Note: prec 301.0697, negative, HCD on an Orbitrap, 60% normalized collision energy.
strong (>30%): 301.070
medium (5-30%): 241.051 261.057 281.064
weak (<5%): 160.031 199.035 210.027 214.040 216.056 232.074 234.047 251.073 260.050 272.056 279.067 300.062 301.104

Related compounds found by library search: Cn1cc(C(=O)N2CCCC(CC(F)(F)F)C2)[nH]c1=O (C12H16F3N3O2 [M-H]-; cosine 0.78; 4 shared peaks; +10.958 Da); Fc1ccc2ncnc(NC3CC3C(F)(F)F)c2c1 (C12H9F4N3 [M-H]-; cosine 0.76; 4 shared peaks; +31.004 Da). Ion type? [M-H]-. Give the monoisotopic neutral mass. 302.0779. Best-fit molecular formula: C15H9F3N4. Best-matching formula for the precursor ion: C15H8F3N4-. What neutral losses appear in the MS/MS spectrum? FH (hydrogen fluoride) to 281.064. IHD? 12. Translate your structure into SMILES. c1cccc2nc(-c3ccc4nc(C(F)(F)F)[nH]c4c3)[nH]c12.
